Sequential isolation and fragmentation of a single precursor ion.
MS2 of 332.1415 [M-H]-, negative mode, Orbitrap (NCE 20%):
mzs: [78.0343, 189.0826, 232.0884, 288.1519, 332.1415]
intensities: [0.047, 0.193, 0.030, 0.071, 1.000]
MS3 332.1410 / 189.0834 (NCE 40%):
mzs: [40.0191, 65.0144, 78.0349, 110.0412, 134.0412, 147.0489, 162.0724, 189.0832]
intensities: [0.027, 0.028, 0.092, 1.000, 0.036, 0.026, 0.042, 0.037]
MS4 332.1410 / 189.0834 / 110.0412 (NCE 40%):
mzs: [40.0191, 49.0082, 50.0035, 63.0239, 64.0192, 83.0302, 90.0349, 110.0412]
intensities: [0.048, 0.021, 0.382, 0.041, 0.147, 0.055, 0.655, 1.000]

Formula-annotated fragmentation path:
C17H19FN3O3-, minus C6H9NO3 gives C11H10FN2-
Q: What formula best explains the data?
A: C17H20FN3O3
Q: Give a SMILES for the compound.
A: CCc1c(C(=O)NCC(C)CC(=O)O)cnn1-c1ccc(F)cc1
